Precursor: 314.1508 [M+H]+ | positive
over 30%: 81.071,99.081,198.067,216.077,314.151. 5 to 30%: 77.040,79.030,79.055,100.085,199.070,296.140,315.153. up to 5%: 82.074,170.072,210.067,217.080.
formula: C17H19N3O3
fragments: 296.140 C17H18N3O2+; 216.077 C11H10N3O2+; 198.067 C11H8N3O+; 99.081 C6H11O+; 81.071 C6H9+; 79.055 C6H7+; 79.030 C4H3N2+; 77.040 C6H5+
diagnostic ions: 77.040 = phenyl
smiles: O=C(Nc1ccccc1OCC1CCCCO1)c1cnccn1
name: N-{2-[(oxan-2-yl)methoxy]phenyl}pyrazine-2-carboxamide
instrument: Bruker timsTOF Pro 2
collision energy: 20/40/60 eV combined
ccs: 171.0
